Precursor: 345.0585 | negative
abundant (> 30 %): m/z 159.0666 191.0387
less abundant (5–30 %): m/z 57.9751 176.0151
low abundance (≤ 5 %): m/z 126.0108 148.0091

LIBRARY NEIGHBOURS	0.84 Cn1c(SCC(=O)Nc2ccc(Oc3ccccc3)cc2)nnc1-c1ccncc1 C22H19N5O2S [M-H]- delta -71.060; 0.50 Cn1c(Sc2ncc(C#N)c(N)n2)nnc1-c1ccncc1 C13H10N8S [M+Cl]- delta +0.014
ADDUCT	[M-H]-
NEUTRAL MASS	346.0671
CANDIDATE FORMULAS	C13H18N2O5S2 (+0.2 ppm), C14H14N6OS2 (-3.7 ppm), C12H13F2N4O4P (+4.4 ppm), C11H23O6PS2 (-4.6 ppm); 56 CHNOPSFCl formulas within 5 ppm
FORMULA	C14H14N6OS2
FRAGMENTS	191.0387 C8H7N4S-, 159.0666 C8H7N4-
GROUPS	amide, thioether, pyridine, thiazole
SMILES	CC(=O)Nc1nc(CSc2nnc(-c3ccncc3)n2C)cs1
INSTRUMENT	Orbitrap ID-X
COLLISION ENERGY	NCE 60
